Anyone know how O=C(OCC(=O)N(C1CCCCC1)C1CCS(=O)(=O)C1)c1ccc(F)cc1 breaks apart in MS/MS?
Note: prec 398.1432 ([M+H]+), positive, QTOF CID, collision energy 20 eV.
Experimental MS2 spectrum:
m=123.025 i=100, m=181.030 i=24, m=316.065 i=20, m=398.144 i=6
